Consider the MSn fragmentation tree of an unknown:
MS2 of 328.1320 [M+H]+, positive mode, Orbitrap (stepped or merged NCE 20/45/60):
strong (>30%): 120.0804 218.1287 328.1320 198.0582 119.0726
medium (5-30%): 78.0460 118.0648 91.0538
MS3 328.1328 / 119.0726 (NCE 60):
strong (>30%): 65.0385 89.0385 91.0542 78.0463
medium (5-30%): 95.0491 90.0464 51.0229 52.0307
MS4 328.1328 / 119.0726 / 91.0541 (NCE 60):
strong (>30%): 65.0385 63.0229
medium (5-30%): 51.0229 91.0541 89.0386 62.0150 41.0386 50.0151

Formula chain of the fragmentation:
C14H22N3O4S+, minus C6H13N2O4S gives C8H9N+, minus CH2N gives C7H7+
1. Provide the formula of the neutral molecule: C14H21N3O4S
2. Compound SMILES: CN(c1cccc(CNC(=O)NC2(C)COC2)c1)S(C)(=O)=O
